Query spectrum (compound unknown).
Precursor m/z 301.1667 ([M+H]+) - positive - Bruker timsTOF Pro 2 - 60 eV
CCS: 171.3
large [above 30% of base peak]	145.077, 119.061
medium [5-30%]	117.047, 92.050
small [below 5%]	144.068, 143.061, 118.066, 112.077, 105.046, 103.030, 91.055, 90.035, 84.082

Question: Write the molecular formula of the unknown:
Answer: C16H20N4O2
Question: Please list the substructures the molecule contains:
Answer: amide, pyridine, imidazole
Question: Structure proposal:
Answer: CNC(=O)C1(C(=O)NCc2cn3c(C)cccc3n2)CCC1
